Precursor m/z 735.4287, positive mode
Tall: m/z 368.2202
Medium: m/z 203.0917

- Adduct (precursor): [2M+H]+
- Best-fit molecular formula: C19H25N7O
- Annotate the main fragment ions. 368.2202 C19H26N7O+; 203.0917 C10H11N4O+
- What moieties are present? amide, piperidine, pyrazole
- Which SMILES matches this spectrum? CCn1cc(C(=O)N2CCC(c3c[nH]nc3C)CC2)c(-c2cnn(C)c2)n1
- Annotated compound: 1-ethyl-1'-methyl-4-[4-(3-methyl-1H-pyrazol-4-yl)piperidine-1-carbonyl]-1H,1'H-3,4'-bipyrazole
- MS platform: Bruker timsTOF Pro 2
- Collision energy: 40 eV
- CCS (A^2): 278.1
